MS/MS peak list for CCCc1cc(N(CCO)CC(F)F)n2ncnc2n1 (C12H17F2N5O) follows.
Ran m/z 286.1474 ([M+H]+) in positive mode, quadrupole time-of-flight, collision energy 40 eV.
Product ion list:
strong (>30%): 137.083 242.122
medium (5-30%): 95.036 109.052 151.099 162.078 190.109 200.100 213.083 222.116 286.147
Ion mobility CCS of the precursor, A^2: 161.8
